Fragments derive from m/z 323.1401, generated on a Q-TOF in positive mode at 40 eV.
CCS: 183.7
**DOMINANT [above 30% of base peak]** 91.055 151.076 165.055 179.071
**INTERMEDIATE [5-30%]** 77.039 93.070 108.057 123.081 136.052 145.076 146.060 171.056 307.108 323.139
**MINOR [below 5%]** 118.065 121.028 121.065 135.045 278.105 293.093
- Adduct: [M+H]+
- Proposed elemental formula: C19H18N2O3
- Substructure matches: amide; methoxy; benzene ring; pyridine
- Annotated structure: COc1cc(C(=O)Nc2cncc3ccccc23)cc(OC)c1C
